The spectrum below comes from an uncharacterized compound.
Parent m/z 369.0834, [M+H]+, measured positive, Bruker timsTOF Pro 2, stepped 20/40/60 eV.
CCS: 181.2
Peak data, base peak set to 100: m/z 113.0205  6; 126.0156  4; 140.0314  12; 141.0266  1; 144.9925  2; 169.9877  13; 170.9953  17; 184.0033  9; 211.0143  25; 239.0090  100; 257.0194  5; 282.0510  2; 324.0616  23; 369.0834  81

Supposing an [M+H]+ ion, M works out to 369.0834 - 1.0073 = 368.0761 Da.
Mass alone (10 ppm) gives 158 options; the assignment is C15H14F2N4O3S, error +1.8 ppm, RDBE 10.
What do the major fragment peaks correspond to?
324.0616 C14H12F2N3O2S+, loss of formamide (or NH3 + CO) (CH3NO)
239.0090 C10H5F2N2OS+, loss of C5H10N2O2
126.0156 C6H2F2N+, loss of C9H13N3O3S
113.0205 C6H3F2+, loss of C9H12N4O3S
Each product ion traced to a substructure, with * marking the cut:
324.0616 *C1CN(C(=O)c2csc(Nc3cc(F)cc(F)c3)n2)CCO1
239.0090 *C(=O)c1csc(Nc2cc(F)cc(F)c2)n1
126.0156 *Nc1cc(F)cc(F)c1
113.0205 *c1cc(F)cc(F)c1
With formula C15H14F2N4O3S, the structure that explains the spectrum is NC(=O)C1CN(C(=O)c2csc(Nc3cc(F)cc(F)c3)n2)CCO1.
Stereo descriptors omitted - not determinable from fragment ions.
